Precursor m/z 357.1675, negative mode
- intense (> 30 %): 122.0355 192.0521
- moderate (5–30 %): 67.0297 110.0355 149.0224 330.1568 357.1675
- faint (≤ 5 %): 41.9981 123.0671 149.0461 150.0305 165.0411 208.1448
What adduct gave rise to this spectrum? [M-H]-. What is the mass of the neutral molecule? 358.1753. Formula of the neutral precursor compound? C17H22N6O3. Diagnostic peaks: 41.9981 = cyanate. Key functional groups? amide; lactam; pyrazole. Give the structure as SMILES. O=C(Cn1ncn2nccc2c1=O)NC1CC(=O)N(C2CCCCC2)C1. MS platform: Orbitrap ID-X. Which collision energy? NCE 20%.
